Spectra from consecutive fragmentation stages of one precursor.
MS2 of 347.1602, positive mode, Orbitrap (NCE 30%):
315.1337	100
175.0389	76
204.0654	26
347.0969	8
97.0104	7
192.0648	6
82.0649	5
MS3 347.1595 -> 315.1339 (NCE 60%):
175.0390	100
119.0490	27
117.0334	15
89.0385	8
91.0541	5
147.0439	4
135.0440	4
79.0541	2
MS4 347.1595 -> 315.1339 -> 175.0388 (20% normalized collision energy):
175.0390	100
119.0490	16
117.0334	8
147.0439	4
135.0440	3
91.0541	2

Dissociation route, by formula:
C18H23N2O5+ -(CH4O)-> C17H19N2O4+ -(C7H12N2O)-> C10H7O3+
Question: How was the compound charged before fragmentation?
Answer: [M+H]+
Question: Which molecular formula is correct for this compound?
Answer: C18H22N2O5
Question: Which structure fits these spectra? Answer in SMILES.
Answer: COC(=O)N1CCC(CNC(=O)c2cc3cccc(OC)c3o2)CC1
